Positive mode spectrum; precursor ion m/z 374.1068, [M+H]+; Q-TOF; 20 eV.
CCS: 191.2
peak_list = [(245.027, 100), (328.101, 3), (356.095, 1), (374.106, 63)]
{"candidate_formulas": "C10H19F4NO9 (-0.2 ppm), C19H19NO5S (+3.0 ppm), C9H17F6N5O2S (-3.2 ppm), C8H20Cl2F3N7O2 (-3.3 ppm), C11H24ClN5O3S2 (-3.7 ppm); 119 CHNOPSFCl formulas within 10 ppm", "formula": "C19H19NO5S", "precursor_ion": "C19H20NO5S+", "fragments": "328.101 C18H18NO3S+; 245.027 C13H9O3S+", "smiles": "CC1(C(=O)O)CCN(C(=O)c2ccc(-c3ccc4c(c3)OCCO4)s2)C1", "name": "1-[5-(2,3-dihydro-1,4-benzodioxin-6-yl)thiophene-2-carbonyl]-3-methylpyrrolidine-3-carboxylic acid"}
